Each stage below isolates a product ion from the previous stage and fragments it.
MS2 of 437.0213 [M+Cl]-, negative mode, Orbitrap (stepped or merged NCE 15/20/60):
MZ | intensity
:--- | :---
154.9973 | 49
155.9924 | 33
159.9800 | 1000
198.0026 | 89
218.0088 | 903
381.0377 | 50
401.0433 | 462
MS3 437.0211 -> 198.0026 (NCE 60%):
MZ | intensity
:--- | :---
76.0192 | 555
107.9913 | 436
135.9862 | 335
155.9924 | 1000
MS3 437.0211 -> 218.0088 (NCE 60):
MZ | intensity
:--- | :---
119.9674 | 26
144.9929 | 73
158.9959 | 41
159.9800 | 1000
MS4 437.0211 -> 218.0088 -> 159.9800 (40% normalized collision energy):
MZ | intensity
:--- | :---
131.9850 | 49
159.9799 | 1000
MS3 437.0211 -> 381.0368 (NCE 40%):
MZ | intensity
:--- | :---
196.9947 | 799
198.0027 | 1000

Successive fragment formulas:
C16H16ClF2N2O4S2- -(C8H11ClFNO2S)-> C8H5FNO2S-
C16H16ClF2N2O4S2- -(C8H10ClNO2S)-> C8H6F2NO2S- -(C2H4NO)-> C6H2F2OS-
C16H16ClF2N2O4S2- -(ClFH2)-> C16H14FN2O4S2-
Give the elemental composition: C16H16F2N2O4S2
Identify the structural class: Benzenoids > Benzene and substituted derivatives > Benzenesulfonamides
In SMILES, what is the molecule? NC(=O)COc1c(F)cc(SCCNS(=O)(=O)c2ccccc2)cc1F
Name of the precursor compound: PEPA
